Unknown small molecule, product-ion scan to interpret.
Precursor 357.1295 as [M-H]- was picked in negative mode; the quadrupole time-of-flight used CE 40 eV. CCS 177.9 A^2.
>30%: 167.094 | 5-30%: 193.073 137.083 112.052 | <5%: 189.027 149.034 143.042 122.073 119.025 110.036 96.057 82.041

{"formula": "C14H17F3N6O2", "smiles": "Cc1n[nH]c(C2OCCC2NC(=O)Cn2nc(C(F)(F)F)cc2C)n1"}
